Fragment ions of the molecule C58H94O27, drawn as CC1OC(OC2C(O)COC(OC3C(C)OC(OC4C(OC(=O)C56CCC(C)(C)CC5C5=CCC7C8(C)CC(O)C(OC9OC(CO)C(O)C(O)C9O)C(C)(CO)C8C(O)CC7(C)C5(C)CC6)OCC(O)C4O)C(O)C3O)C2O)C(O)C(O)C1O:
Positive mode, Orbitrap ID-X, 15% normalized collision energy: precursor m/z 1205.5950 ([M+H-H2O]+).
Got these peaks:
30-100%: m/z 111.0441 [C6H7O2+] 225.0764 243.0861 [C11H15O6+] 279.1082 [C11H19O8+] 293.1238 [C12H21O8+] 439.3212 451.3211 469.3313
